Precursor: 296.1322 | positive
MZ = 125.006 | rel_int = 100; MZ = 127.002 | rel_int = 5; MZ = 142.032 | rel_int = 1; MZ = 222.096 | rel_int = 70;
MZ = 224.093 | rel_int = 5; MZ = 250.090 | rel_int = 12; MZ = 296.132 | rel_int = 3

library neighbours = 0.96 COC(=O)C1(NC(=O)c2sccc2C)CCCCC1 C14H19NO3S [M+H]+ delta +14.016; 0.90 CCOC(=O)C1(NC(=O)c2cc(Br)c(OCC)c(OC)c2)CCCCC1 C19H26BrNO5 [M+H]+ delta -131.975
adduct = [M+H]+
formula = C15H21NO3S
fragments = 250.090 C13H16NO2S+; 222.096 C12H16NOS+; 125.006 C6H5OS+
smiles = CCOC(=O)C1(NC(=O)c2sccc2C)CCCCC1
instrument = Bruker timsTOF Pro 2
collision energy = 20 eV
ccs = 164.8
